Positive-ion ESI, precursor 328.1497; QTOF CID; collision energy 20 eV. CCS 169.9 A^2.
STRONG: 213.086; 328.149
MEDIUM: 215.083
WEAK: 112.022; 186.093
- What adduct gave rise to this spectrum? [M+H]+
- Monoisotopic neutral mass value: 327.1417
- Candidate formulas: C15H22FN3O2S (+2.3 ppm), C17H23ClFNO2 (+7.0 ppm), C10H20F3N7S (-8.8 ppm), C13H21F4N3S (+9.8 ppm); 40 CHNOPSFCl formulas within 10 ppm
- Chemical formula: C15H22FN3O2S
- Fragment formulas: 213.086 C10H14FN2S+
- Present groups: lactone, tertiary amine, pyrrolidine, thiazole
- Structure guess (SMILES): Cc1nc(CN2CC(F)CC2CN(C)C2CCOC2=O)cs1
